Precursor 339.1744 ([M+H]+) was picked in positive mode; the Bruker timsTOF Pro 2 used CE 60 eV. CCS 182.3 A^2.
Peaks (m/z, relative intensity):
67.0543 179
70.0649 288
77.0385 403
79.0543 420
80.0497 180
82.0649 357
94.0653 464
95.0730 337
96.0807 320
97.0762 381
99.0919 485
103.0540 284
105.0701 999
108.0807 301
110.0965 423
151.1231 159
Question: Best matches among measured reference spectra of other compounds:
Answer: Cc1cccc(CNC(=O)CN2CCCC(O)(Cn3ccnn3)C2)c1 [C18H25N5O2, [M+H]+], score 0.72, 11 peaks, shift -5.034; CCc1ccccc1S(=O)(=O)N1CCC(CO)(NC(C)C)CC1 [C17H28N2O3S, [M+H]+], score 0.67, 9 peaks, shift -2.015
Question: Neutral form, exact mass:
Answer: 338.1664
Question: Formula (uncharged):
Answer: C17H26N2O3S
Question: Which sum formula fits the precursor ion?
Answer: C17H27N2O3S+
Question: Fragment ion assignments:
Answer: 105.0701 C8H9+, 99.0919 C5H11N2+, 94.0653 C6H8N+
Question: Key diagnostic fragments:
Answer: 77.0385 = phenyl
Question: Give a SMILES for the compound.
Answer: C1CC1C(O)CN1CCN(S(=O)(=O)CCc2ccccc2)CC1
